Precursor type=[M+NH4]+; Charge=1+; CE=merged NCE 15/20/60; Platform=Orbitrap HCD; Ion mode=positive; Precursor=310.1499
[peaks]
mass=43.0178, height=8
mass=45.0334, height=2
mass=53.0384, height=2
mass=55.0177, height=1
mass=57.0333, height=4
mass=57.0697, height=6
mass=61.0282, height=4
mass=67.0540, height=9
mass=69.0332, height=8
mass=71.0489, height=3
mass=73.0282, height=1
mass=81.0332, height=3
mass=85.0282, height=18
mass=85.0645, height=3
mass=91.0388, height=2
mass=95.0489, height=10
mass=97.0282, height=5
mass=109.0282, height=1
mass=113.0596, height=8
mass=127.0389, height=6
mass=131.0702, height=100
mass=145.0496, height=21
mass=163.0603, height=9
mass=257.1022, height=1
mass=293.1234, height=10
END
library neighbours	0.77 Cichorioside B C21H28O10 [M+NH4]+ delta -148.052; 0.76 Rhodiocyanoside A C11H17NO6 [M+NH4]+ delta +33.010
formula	C12H20O8
fragments	145.0496 C6H9O4+, 131.0702 C6H11O3+, 85.0282 C4H5O2+
class	Fatty Acyls / Fatty acyl glycosides
np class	Terpenoids; Monoterpenoids
smiles	CC1(C)COC(=O)C1OC1OC(CO)C(O)C(O)C1O
name	Pantoyl lactone glucoside
reported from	Lygodium japonicum
